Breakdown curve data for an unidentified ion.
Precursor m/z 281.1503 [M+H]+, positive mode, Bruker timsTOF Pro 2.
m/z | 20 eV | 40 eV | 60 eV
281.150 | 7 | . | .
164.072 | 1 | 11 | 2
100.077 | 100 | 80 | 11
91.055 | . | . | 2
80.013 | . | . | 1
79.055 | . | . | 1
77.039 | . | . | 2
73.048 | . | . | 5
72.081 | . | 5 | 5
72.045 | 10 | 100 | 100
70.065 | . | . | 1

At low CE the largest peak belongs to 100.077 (C5H10NO+); by high CE, 72.045 (C3H6NO+) is largest.
1. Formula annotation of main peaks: 164.072 C9H10NO2+, 100.077 C5H10NO+, 72.045 C3H6NO+
2. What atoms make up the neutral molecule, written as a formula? C14H20N2O4
3. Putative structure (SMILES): C1CCCCc2onc(C(=O)OCCC(=O)N(C)C)c21
4. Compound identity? 2-(dimethylcarbamoyl)ethyl 4H,5H,6H,7H,8H-cyclohepta[d][1,2]oxazole-3-carboxylate
